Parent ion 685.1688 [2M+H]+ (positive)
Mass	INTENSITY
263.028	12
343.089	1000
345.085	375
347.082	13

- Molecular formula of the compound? C15H19ClN2O3S
- MS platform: Bruker timsTOF Pro 2
- Collision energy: 20 eV
- CCS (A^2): 246.6
